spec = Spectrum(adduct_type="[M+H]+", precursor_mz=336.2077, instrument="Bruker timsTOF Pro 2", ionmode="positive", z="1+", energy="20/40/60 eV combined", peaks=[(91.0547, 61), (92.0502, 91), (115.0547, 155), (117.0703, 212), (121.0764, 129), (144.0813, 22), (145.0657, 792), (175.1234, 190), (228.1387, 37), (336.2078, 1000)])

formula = C21H25N3O
smiles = O=C(NC1CCN(Cc2ccccn2)CC1)c1ccc2c(c1)CCC2
name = N-{1-[(pyridin-2-yl)methyl]piperidin-4-yl}-2,3-dihydro-1H-indene-5-carboxamide
